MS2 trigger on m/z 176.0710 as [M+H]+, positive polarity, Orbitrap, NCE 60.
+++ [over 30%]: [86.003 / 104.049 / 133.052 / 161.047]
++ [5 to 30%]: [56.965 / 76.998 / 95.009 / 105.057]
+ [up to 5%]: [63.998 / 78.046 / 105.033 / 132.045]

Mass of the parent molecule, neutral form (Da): 175.0633
Possible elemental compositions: C10H9NO2 (+2.3 ppm), C7H10FNO3 (-4.3 ppm)
From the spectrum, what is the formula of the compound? C10H9NO2
Annotated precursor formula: C10H10NO2+
Major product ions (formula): 161.047 C9H7NO2+; 133.052 C8H7NO+
Q: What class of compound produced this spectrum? Isoquinolines and derivatives / Isoquinolones and derivatives
Assigned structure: COc1c[nH]c(=O)c2ccccc12
Q: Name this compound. 4-methoxy-2h-isoquinolin-1-one
